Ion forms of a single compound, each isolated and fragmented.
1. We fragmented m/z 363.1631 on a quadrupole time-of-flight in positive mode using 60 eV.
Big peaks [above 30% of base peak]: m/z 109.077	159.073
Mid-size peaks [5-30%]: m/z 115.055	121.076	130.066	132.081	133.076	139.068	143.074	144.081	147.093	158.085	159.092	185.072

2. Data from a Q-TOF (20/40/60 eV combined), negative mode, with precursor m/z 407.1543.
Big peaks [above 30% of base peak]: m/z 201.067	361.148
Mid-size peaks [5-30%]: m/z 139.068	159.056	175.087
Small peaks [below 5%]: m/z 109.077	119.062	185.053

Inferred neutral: 362.1558 from 363.1631 as [M+H]+, 362.1561 from 407.1543 as [M+HCOO]-
FORMULA: C18H20F2N4O2
FRAGMENTS: from the [M+H]+ precursor, 159.092 C10H11N2+, 159.073 C7H9F2N2+, 132.081 C9H10N+, 121.076 C7H9N2+, 109.077 C6H9N2+
SMILES: Cc1nn(C(F)F)c(C)c1CC(=O)Nc1ccc2c(c1)CCCC(=O)N2
